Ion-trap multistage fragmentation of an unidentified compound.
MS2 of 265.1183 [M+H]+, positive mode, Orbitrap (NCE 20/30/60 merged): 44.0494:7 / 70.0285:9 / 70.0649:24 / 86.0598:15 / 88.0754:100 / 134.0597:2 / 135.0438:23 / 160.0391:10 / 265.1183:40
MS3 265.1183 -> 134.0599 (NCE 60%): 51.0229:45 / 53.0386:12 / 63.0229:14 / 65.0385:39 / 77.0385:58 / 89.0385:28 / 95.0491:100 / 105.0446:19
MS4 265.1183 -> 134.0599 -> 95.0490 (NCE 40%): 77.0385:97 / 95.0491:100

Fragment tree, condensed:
C13H17N2O4+ -(C5H9NO3)-> C8H8NO+ -(C2HN)-> C6H7O+
Predicted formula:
C13H16N2O4
SMILES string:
O=C(O)c1cccc(CNC(=O)N2CCOCC2)c1
